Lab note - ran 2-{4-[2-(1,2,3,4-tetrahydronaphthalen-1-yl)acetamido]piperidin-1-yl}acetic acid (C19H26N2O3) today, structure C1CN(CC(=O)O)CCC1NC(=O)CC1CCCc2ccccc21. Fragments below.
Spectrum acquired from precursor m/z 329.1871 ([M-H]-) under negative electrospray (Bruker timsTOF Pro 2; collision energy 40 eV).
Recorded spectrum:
m/z 329.187 | 100; 285.197 | 71; 271.183 | 9; 188.108 | 25; 171.082 | 9; 157.099 | 93; 155.118 | 8; 143.086 | 9
Collision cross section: 181.7
